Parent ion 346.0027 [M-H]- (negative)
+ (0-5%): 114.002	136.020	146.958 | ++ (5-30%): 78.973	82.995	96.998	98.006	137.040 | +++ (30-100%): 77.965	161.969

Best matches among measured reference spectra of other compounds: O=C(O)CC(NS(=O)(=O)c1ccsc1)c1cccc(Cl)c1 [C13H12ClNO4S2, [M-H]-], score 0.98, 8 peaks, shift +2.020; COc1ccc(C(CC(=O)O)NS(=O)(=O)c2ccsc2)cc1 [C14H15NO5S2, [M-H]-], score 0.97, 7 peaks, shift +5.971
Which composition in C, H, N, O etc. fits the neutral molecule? C13H11F2NO4S2
Peak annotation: 161.969 C4H4NO2S2-, 146.958 C4H3O2S2-, 78.973 HNO2S-, 77.965 NO2S-
Substructures: carboxylic acid; sulfonamide; benzene ring; thiophene; aryl fluoride
Proposed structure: C(CC(=O)O)(NS(=O)(=O)c1ccsc1)c1ccc(F)cc1F
So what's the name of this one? (3S)-3-(2,4-difluorophenyl)-3-(thiophene-3-sulfonamido)propanoic acid
Instrument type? Bruker timsTOF Pro 2
Collision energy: 60 eV
CCS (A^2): 178.7
